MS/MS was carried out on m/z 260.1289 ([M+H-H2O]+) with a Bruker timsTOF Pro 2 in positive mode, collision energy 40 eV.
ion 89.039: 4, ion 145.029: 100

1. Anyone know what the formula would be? C15H19NO4
2. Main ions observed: 145.029 C9H5O2+, 89.039 C7H5+
3. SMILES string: CN(CC(C)(CO)CO)C(=O)c1coc2ccccc12
